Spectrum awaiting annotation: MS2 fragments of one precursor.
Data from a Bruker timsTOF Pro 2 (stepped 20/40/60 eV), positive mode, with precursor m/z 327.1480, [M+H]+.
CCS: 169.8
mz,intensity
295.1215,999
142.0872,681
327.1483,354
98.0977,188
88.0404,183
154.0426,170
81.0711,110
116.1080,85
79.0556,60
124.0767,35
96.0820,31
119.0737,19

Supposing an [M+H]+ ion, M works out to 327.1480 - 1.0073 = 326.1407 Da.
Taking C16H23ClN2O3 from the 44 candidates at 10 ppm (+3.1 ppm error, RDBE 6).
Fragments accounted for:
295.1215 C15H20ClN2O2+, loss of methanol (CH4O)
154.0426 C8H9ClN+, loss of C8H15NO3
142.0872 C7H12NO2+, loss of C9H12ClNO
98.0977 C6H12N+, loss of C10H12ClNO3
81.0711 C6H9+, loss of C10H15ClN2O3
Rough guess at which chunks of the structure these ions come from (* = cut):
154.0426 *NCC(*)c1cccc(Cl)c1
142.0872 *C(=O)N1CCCC(CO)C1
98.0977 *CC1CCCN(*)C1
Correct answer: c1ccc(Cl)cc1C(CNC(=O)N1CCCC(CO)C1)OC with formula C16H23ClN2O3
The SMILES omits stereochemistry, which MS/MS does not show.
